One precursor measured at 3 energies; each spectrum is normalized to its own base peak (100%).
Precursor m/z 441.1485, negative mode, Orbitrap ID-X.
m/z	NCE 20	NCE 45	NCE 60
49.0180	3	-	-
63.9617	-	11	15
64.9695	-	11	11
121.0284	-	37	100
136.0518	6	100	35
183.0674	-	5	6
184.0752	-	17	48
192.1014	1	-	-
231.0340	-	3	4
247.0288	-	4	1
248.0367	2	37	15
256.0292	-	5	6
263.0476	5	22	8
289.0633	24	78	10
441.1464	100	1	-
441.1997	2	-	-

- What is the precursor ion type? [M-H]-
- Empirical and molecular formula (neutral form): C23H26N2O5S
- Write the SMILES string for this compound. COc1ccc(CC(C)NS(=O)(=O)c2cc3c4c(c2)c(C)cc(=O)n4CC3)cc1OC
